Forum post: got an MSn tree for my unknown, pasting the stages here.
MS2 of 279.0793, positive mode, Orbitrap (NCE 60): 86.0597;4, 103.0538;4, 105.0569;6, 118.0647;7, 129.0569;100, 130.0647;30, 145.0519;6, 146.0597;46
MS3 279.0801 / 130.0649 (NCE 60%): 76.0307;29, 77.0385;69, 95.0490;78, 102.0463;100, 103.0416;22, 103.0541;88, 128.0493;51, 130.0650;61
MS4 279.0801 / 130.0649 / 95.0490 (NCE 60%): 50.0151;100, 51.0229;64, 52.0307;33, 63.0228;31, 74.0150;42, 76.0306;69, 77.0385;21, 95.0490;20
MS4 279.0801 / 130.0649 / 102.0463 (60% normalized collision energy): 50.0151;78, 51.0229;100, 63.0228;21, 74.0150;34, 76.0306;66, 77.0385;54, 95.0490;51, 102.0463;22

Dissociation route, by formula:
C13H15N2O3S+, minus C4H7NO3S gives C9H8N+, minus CH2N gives C8H6+
1. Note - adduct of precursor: [M+H]+
2. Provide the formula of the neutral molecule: C13H14N2O3S
3. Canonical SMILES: O=S(=O)(c1cccc2cnccc12)N1CCOCC1
